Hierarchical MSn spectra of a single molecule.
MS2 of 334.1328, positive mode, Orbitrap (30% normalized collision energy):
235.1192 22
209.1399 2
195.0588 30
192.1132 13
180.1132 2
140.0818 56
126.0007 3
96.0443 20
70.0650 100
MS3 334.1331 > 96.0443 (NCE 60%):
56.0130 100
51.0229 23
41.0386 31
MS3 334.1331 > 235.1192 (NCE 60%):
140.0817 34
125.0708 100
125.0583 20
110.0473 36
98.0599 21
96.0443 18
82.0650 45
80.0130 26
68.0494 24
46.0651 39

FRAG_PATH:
C15H20N5O2S+ -(C10H14N4OS)-> C5H6NO+
C15H20N5O2S+ -(C4H5NS)-> C11H15N4O2+
adduct: [M+H]+
formula: C15H19N5O2S
smiles: O(c1ccc(N(C)C)nn1)C1CCN(C(=O)Nc2cccs2)C1
